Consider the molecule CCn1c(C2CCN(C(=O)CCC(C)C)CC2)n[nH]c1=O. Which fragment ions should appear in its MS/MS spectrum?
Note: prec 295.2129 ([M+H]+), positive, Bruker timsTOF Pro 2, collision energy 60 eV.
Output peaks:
abundant, over 30%:
79.055 [C6H7+], 81.070 [C6H9+], 82.066 [C5H8N+], 98.035 [C3H4N3O+], 124.051 [C5H6N3O+], 126.067 [C5H8N3O+], 152.082 [C7H10N3O+], 167.093 [C7H11N4O+], 169.109 [C7H13N4O+]
less abundant, 5 to 30%:
80.050 [C5H6N+], 86.036 [C2H4N3O+], 92.050 [C6H6N+], 94.066 [C6H8N+], 109.076, 112.051 [C4H6N3O+], 114.067 [C4H8N3O+], 140.082 [C6H10N3O+], 180.114 [C9H14N3O+], 195.124 [C9H15N4O+], 197.140 [C9H17N4O+]
CCS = 178.8
